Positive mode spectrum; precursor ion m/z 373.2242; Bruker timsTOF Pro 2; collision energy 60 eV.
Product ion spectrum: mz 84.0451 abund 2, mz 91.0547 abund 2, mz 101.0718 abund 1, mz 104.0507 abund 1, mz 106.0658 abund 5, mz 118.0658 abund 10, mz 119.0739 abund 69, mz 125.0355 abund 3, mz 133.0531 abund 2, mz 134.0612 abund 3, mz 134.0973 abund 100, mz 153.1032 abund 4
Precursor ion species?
[M+H]+
Formula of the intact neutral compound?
C20H28N4O3
List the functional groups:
amide; tertiary amine; benzene ring
Name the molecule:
N-(3-tert-butyl-1,2-oxazol-5-yl)-2-({[(2-ethylphenyl)carbamoyl]methyl}(methyl)amino)acetamide
Tentative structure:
CCc1ccccc1NC(=O)CN(C)CC(=O)Nc1cc(C(C)(C)C)no1
